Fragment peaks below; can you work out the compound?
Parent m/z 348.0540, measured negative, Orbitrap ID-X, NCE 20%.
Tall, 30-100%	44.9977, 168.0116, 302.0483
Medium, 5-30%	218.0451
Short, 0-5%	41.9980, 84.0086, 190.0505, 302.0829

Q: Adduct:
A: [M+HCOO]-
Q: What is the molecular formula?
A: C15H13NO4S
Q: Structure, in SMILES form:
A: O=C(NCC(O)c1ccc(-c2ccco2)o1)c1cccs1
